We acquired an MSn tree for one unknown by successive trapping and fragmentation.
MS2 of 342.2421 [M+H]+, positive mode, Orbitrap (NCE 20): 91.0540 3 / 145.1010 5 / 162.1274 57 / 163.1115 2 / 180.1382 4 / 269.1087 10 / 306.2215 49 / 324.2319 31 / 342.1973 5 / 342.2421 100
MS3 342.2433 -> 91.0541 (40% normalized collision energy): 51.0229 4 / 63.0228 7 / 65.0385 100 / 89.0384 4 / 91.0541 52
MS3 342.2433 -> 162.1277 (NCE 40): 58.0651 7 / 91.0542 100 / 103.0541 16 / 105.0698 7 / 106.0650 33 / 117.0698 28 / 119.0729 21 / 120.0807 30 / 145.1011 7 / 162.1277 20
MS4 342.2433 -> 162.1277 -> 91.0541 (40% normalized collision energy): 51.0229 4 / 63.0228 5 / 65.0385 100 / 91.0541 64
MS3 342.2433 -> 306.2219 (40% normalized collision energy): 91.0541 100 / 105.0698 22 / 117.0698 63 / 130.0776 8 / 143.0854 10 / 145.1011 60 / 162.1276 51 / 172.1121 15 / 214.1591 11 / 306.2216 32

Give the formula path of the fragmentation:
C22H32NO2+ -(C15H25NO2)-> C7H7+
C22H32NO2+ -(C11H16O2)-> C11H16N+ -(C4H9N)-> C7H7+
C22H32NO2+ -(H4O2)-> C22H28N+
Formula	C22H31NO2
Smiles	CCCC(NC(CCC)C(O)c1ccccc1)C(O)c1ccccc1
